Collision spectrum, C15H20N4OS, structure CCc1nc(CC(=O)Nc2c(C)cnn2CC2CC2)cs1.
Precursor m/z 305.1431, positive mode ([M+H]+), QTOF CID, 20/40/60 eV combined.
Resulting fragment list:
Dominant: [98.0719 [C4H8N3+] 126.0376 [C6H8NS+] 152.1188 [C8H14N3+] 178.0979 [C9H12N3O+] 233.0862 [C11H13N4S+] 251.0967 [C11H15N4OS+] 305.1437 [C15H21N4OS+]]
Intermediate: [70.9958 81.0453 [C4H5N2+] 110.0719 [C5H8N3+] 124.0512 [C5H6N3O+] 136.0511 [C6H6N3O+] 154.0326 [C7H8NOS+] 208.0796]
Minor: [91.0551 128.0532 [C6H10NS+] 166.0322 180.0846 263.0970 [C12H15N4OS+] 287.1334 [C15H19N4S+]]
